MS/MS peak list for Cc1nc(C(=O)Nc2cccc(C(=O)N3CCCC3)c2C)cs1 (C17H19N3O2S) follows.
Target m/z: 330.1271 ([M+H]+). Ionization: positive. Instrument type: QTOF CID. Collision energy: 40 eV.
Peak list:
98.006[7] 126.001[100] 259.054[5]
Collision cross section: 183.3
